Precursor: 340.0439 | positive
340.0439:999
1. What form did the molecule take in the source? [M+H]+
2. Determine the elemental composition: C17H14BrN3
3. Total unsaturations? 12
4. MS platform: Orbitrap ID-X
5. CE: NCE 20%
